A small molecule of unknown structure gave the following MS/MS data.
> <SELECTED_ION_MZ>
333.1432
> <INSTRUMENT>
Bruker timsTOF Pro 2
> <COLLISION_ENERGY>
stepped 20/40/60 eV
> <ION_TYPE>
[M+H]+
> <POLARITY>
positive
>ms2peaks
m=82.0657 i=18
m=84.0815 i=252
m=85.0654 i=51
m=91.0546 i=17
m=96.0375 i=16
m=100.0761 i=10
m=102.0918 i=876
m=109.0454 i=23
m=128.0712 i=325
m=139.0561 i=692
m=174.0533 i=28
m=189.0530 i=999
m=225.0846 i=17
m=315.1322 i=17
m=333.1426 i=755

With [M+H]+ as the ion type, we get M = 333.1432 - 1.0073 = 332.1359.
Against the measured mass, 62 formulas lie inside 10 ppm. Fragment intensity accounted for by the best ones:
C15H19F3N2O3 +3.5 ppm, 100%
C17H20N2O5 -3.9 ppm, 98%
C13H16N8O3 +4.2 ppm, 99%
C8H22F2N8S2 -5.3 ppm, 88%
C13H24N4O2S2 +5.6 ppm, 79%
Going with C15H19F3N2O3 here - most fragments fit it, +3.5 ppm off, RDBE 6.
Fragment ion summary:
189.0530 C9H8F3O+, loss of C6H12N2O2
128.0712 C6H10NO2+, loss of C9H10F3NO
102.0918 C5H12NO+, loss of C10H8F3NO2
85.0654 C5H9O+, loss of C10H11F3N2O2
84.0815 C5H10N+, loss of C10H10F3NO3
Everything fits COc1ccc(C(NC(=O)N2CCCC2CO)C(F)(F)F)cc1, a C15H19F3N2O3 molecule.
Why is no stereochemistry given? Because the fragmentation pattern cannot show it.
